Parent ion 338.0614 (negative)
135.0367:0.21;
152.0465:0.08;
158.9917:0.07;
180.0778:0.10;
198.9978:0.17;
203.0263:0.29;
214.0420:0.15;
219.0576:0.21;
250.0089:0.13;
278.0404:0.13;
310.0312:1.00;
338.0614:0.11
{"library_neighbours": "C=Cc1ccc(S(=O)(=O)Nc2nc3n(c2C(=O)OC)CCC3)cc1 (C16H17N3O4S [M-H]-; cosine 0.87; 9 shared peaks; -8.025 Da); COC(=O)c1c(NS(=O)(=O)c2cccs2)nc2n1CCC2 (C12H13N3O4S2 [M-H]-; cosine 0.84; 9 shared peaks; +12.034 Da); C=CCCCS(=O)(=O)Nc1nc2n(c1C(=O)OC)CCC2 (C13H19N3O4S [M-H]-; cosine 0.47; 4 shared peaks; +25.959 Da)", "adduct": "[M-H]-", "formula": "C14H14FN3O4S", "fragments": "310.0312 C12H9FN3O4S-; 278.0404 C12H9FN3O2S-; 250.0089 C10H5FN3O2S-", "smiles": "COC(=O)c1c(NS(=O)(=O)c2cccc(F)c2)nc2n1CCC2", "name": "methyl 2-(3-fluorobenzenesulfonamido)-5H,6H,7H-pyrrolo[1,2-a]imidazole-3-carboxylate", "instrument": "Bruker timsTOF Pro 2", "collision_energy": "40 eV", "ccs": "177.7"}
